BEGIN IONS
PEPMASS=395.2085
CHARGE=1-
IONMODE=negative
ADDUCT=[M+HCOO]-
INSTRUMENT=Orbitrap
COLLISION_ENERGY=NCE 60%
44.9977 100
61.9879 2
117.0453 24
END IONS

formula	C21H26N4O
precursor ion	C22H27N4O3-
fragments	117.0453 C7H5N2-
rdbe	11
groups	amide; primary amine; benzene ring; imidazole
smiles	CC(C)(C)C(N)C(=O)NCc1cccc(Cn2cnc3ccccc32)c1
